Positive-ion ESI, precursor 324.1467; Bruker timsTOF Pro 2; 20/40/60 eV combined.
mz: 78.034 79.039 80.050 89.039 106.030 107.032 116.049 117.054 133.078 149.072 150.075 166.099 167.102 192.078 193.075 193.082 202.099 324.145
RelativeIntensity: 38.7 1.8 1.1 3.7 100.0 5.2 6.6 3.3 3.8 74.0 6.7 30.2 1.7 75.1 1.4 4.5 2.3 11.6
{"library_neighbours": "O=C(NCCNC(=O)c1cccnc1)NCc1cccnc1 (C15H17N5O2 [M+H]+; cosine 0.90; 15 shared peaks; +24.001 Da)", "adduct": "[M+H]+", "candidate_formulas": "C14H18FN5O3 (+0.2 ppm), C17H17N5O2 (+3.7 ppm), C9H21N7O4S (+5.7 ppm), C14H21N5O2S (-6.7 ppm), C16H21NO6 (+7.8 ppm); 33 CHNOPSFCl formulas within 10 ppm", "formula": "C17H17N5O2", "smiles": "N#Cc1cccc(CNC(=O)NCCNC(=O)c2cccnc2)c1"}
